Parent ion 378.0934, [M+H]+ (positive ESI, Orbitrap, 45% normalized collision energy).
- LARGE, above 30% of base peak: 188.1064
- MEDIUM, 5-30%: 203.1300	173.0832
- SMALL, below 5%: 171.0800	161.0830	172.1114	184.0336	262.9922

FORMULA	C19H20ClNO3S
SMILES	COc1cccc2c1N(S(=O)(=O)c1ccc(Cl)cc1)C(C)(C)C=C2C
